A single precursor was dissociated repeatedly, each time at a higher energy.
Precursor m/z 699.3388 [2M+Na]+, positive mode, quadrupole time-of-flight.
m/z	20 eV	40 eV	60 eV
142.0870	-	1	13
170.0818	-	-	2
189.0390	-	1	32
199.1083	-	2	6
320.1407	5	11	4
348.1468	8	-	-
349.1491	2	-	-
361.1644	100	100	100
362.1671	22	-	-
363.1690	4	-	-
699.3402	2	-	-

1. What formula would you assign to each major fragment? 361.1644 C19H22N4NaO2+; 189.0390 C6H6N4NaO2+
2. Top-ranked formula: C19H22N4O2
3. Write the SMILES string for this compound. CC(C)c1ccc2c(c1)C(NC(=O)c1nccnc1C(N)=O)CCC2
